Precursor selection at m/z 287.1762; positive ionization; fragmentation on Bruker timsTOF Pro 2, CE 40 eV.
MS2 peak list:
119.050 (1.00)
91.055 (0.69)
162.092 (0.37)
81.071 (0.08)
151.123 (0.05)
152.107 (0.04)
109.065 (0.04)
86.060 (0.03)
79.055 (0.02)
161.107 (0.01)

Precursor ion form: [M+H-H2O]+
What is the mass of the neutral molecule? 304.1787
Main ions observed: 162.092 C10H12NO+, 119.050 C8H7O+, 91.055 C7H7+
Which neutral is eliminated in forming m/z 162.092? C7H11NO
What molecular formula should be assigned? C17H24N2O3
Connectivity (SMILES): Cc1cccc(C(=O)NCCNC(=O)CC2(O)CCCC2)c1
